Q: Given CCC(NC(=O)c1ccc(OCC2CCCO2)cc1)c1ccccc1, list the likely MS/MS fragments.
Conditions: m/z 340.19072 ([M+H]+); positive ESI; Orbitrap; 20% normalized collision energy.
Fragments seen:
#mz|Rel. Int.
85.06453|0.07
91.05397|0.18
119.08527|0.48
138.05469|0.07
222.11238|1.00
340.19037|0.28
